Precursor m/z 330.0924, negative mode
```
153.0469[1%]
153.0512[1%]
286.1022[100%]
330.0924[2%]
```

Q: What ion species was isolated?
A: [M-H]-
Q: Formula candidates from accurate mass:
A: C16H17N3O3S (+1.9 ppm), C10H19F2N3O5S (-5.0 ppm), C15H20Cl2FN3 (-6.5 ppm), C18H15F2NO3 (-7.0 ppm); 68 CHNOPSFCl formulas within 10 ppm
Q: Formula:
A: C16H17N3O3S
Q: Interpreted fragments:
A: 286.1022 C15H16N3OS-
Q: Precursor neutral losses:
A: CO2 (carbon dioxide) to 286.1022
Q: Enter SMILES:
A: Cc1cnc(C(=O)N2CCCC2c2nc(C(=O)O)cs2)c(C)c1
Q: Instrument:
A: Bruker timsTOF Pro 2
Q: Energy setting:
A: 20 eV
Q: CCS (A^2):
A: 175.5
